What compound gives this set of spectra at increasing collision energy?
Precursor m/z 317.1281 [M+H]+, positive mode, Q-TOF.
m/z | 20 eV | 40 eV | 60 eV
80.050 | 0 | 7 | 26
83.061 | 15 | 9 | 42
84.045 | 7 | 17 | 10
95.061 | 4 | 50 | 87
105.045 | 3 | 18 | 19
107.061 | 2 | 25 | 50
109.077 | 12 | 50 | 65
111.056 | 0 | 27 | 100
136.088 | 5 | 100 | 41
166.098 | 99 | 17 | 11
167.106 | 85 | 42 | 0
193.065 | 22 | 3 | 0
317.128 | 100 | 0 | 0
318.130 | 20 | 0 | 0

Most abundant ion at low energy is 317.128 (C12H21N4O4S+); at high energy it is 111.056 (C5H7N2O+).
{"formula": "C12H20N4O4S", "smiles": "Cn1cc(C2CN(S(=O)(=O)N3CCOCC3)CCO2)cn1", "name": "2-(1-methyl-1H-pyrazol-4-yl)-4-(morpholine-4-sulfonyl)morpholine"}
